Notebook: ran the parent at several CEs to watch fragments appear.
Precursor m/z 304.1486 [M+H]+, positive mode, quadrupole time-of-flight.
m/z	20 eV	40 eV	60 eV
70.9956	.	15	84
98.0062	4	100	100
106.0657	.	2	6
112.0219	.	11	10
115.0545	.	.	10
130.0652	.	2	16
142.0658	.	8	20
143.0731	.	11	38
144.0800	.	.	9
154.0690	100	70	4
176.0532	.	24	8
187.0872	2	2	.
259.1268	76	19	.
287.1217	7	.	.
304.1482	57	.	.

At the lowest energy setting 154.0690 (C8H12NS+) is the base peak; at the highest, 98.0062 (C4H4NS+) is.
FRAGMENTS	259.1268 C15H19N2S+; 154.0690 C8H12NS+; 130.0652 C9H8N+; 98.0062 C4H4NS+
FORMULA	C16H21N3OS
SMILES	CC(C)(C)c1nc(CNc2ccc(CC(N)=O)cc2)cs1
